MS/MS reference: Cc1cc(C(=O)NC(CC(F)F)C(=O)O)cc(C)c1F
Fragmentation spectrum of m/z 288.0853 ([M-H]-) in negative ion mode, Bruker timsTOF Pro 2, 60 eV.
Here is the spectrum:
S (over 30%): 147.062
M (5 to 30%): 103.056 / 123.061 / 128.048 / 128.052 / 146.062 / 148.058
W (up to 5%): 80.014 / 127.056 / 148.053 / 149.077 / 158.060 / 176.050 / 184.075 / 190.065
